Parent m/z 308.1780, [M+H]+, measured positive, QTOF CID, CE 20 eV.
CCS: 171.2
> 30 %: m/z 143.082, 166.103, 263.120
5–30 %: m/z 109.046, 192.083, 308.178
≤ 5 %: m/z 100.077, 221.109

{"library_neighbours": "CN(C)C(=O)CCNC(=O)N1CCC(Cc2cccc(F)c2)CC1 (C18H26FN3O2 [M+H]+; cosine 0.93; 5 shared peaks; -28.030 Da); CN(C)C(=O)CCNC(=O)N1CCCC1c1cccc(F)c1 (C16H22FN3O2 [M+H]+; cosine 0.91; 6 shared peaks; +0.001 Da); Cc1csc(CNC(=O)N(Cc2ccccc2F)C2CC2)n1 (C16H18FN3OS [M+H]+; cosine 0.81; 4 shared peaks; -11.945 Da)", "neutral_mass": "307.1696", "formula": "C16H22FN3O2", "fragments": "263.120 C14H16FN2O2+, 192.083 C11H11FNO+, 166.103 C10H13FN+, 143.082 C6H11N2O2+, 109.046 C7H6F+", "smiles": "CN(C)C(=O)CCNC(=O)N(Cc1ccccc1F)C1CC1"}
